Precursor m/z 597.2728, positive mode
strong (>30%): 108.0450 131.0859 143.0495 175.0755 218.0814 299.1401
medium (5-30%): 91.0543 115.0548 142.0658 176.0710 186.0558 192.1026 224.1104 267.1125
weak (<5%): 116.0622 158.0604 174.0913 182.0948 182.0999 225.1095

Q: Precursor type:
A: [2M+H]+
Q: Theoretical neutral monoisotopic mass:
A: 298.1317
Q: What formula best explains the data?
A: C17H18N2O3
Q: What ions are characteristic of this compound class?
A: 91.0543 = benzyl/tropylium
Q: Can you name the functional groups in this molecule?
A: ester, amide, methoxy, benzene ring
Q: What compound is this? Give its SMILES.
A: COC(=O)c1cccc2c1CCN(C(=O)c1c[nH]cc1C)C2
Q: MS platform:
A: Bruker timsTOF Pro 2
Q: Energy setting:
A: 60 eV
Q: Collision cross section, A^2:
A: 236.4
